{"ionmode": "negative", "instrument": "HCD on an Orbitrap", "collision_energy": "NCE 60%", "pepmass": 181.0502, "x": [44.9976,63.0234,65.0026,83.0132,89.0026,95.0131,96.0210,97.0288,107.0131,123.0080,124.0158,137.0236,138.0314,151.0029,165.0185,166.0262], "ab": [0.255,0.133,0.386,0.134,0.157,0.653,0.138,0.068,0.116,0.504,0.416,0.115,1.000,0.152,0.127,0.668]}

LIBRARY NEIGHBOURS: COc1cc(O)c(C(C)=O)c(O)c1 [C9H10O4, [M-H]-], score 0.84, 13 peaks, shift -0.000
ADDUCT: [M-H]-
FORMULA: C9H10O4
FRAGMENTS: 166.0262 C8H6O4-; 151.0029 C7H3O4-; 138.0314 C7H6O3-; 124.0158 C6H4O3-; 123.0080 C6H3O3-; 96.0210 C5H4O2-; 95.0131 C5H3O2-; 89.0026 C6HO-
CLASS: Organic oxygen compounds > Organooxygen compounds
NP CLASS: Polyketides > Phloroglucinols
GROUPS: ketone, phenol, methoxy, benzene ring
SMILES: O=C(C)c1c(O)cc(O)cc1OC
NAME: 1-(2,4-Dihydroxy-6-methoxyphenyl)ethan-1-one
MAIN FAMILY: Asteraceae
